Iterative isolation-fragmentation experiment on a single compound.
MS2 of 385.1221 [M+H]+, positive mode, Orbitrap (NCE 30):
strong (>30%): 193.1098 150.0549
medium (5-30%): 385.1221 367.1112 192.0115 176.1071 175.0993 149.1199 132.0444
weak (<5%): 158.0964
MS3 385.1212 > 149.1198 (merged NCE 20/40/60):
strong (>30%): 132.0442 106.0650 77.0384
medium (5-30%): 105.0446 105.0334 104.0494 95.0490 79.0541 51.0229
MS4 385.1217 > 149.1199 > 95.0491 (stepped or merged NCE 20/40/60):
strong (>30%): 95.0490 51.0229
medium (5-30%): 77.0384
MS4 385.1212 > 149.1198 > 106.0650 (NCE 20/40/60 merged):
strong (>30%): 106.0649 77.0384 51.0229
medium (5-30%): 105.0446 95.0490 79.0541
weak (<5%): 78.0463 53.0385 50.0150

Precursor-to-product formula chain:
C20H21N2O4S+ -(C10H6NO4S)-> C10H15N+ -(C3H7)-> C7H8N+
formula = C20H20N2O4S
smiles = c1(C(=O)O)ccccc1N(CCCC)S(=O)(=O)c1cccc2cccnc12
